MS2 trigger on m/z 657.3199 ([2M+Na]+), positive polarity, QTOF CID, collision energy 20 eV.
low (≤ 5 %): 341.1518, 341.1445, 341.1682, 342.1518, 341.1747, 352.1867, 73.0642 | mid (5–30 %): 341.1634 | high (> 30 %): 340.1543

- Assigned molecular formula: C16H20FN5O
- What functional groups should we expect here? urea, benzene ring, aryl fluoride
- What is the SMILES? CC1CCc2c(F)cccc2C1NC(=O)NCc1ncnn1C
